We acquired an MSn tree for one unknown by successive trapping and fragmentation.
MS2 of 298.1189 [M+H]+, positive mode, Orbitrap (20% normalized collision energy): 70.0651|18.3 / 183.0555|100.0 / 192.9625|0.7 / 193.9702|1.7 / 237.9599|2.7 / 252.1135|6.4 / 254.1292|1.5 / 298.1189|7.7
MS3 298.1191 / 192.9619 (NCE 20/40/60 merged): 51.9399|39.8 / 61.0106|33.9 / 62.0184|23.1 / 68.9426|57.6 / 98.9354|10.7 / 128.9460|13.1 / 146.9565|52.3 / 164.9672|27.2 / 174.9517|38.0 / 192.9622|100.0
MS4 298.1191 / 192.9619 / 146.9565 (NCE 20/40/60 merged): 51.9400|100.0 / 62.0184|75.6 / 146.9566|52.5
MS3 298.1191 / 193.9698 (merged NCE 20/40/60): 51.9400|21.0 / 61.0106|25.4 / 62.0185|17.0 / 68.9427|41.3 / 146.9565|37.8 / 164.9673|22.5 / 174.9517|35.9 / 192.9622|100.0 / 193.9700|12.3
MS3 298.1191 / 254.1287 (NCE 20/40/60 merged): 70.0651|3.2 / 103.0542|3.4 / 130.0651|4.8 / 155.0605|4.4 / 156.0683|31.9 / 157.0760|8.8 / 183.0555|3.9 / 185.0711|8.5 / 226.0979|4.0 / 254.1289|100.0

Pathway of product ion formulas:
C16H16N3O3+, minus CO2 gives C15H16N3O+
Formula	C16H15N3O3
Smiles	O=C(O)C1CCCN1C(=O)c1ccc(-c2cncnc2)cc1
